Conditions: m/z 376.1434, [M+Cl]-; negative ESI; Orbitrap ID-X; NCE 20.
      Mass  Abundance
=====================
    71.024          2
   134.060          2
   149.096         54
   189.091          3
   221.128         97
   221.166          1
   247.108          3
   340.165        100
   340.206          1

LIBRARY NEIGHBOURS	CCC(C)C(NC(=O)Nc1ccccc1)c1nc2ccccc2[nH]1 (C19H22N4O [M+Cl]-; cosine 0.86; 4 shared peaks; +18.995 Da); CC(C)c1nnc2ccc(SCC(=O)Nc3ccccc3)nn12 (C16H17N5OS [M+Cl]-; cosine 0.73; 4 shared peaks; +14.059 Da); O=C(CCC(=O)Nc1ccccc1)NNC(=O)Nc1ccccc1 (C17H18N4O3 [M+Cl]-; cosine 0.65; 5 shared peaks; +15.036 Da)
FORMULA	C19H23N3O3
PRECURSOR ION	C19H23ClN3O3-
FRAGMENTS	340.165 C19H22N3O3-
NEUTRAL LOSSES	ClH (hydrogen chloride) to 340.165
SMILES	C(C)(C)c1ccc(C)cc1OCC(=O)NNC(=O)Nc1ccccc1
